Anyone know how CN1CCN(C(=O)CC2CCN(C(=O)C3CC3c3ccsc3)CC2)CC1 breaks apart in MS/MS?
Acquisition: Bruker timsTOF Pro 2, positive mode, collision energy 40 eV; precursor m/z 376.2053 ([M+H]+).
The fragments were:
strong (>30%): 101.108 123.027 126.092 151.022
medium (5-30%): 82.066 107.050 133.011 226.193
Collision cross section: 184.8
